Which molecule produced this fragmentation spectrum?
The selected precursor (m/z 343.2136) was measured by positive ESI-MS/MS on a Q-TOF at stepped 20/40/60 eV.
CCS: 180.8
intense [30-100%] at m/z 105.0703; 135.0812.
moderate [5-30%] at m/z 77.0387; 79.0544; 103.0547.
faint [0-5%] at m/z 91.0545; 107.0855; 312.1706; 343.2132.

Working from [M+H]+: M = 343.2136 - 1.0073 = 342.2063 Da.
Formula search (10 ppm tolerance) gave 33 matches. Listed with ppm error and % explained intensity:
C16H27FN4O3 -1.2 ppm, 100%
C19H26N4O2 +2.2 ppm, 100%
C17H31N2O3P -2.6 ppm, 100%
C14H27ClN8 +4.7 ppm, 100%
Both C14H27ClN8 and C19H26N4O2 rationalize the MS/MS pattern to the same extent, and the correct formula is C19H26N4O2 (+2.2 ppm, RDBE 9).
Interpreting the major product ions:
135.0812 C9H11O+, loss of C10H16N4O
105.0703 C8H9+, loss of C11H18N4O2
103.0547 C8H7+, loss of C11H20N4O2
79.0544 C6H7+, loss of C13H20N4O2
77.0387 C6H5+, loss of C13H22N4O2; phenyl
Bond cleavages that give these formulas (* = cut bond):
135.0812 *Cc1cc(C)ccc1OC
105.0703 *Cc1cc(C)ccc1*
103.0547 *Cc1cc(C)ccc1*
Spectrum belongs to rac-(5R,6R)-5-{[(2-methoxy-5-methylphenyl)methyl]amino}-1-methyl-6-(1-methyl-1H-pyrazol-5-yl)piperidin-2-one (C19H26N4O2); structure given as COc1ccc(C)cc1CNC1CCC(=O)N(C)C1c1ccnn1C.
